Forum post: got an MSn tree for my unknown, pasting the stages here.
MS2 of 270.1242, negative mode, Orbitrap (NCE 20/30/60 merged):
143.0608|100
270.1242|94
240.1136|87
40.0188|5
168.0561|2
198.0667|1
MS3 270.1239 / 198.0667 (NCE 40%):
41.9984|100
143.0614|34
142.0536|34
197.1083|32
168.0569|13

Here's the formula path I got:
C15H16N3O2-, minus C4H8O gives C11H8N3O-
{"adduct": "[M-H]-", "formula": "C15H17N3O2", "smiles": "CC1(CNC(=O)c2cnc(-c3ccccc3)[nH]2)COC1", "name": "N-[(3-methyloxetan-3-yl)methyl]-2-phenyl-1H-imidazole-4-carboxamide"}
